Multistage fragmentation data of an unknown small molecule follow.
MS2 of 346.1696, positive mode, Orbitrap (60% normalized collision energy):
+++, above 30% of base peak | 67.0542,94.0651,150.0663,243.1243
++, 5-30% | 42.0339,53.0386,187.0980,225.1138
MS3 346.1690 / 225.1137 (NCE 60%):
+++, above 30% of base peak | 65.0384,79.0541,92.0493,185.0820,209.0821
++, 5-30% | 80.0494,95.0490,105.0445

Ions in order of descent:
C17H24N5OS+, minus C4H11NOS gives C13H13N4+
1. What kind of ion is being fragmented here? [M+H]+
2. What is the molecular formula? C17H23N5OS
3. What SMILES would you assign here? Cn1c(N2CCCC(C(=O)N3CCSCC3)C2)nc2cccnc21
